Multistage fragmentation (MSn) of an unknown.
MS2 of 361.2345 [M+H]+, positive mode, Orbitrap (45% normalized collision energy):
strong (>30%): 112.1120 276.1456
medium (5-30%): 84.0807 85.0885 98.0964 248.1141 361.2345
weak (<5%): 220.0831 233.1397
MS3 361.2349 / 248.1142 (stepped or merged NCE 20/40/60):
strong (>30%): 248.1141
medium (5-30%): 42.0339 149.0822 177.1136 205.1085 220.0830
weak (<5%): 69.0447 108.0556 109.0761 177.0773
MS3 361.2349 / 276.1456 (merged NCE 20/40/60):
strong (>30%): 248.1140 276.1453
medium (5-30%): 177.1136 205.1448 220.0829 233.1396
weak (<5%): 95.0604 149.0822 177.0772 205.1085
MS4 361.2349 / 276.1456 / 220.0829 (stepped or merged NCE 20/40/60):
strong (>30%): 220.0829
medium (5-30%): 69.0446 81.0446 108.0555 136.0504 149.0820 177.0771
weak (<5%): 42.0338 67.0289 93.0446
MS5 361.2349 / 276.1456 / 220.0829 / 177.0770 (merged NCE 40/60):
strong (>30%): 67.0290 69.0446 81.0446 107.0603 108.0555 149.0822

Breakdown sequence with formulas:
C18H29N6O2+, minus C7H15N gives C11H14N5O2+
C18H29N6O2+, minus C5H11N gives C13H18N5O2+, minus C4H8 gives C9H10N5O2+, minus CHNO gives C8H9N4O+
Which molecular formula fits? C18H28N6O2
Deduced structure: Cn1c(=O)[nH]c(=O)c2c1nc(N1CCCCC1)n2CCN1CCCCC1
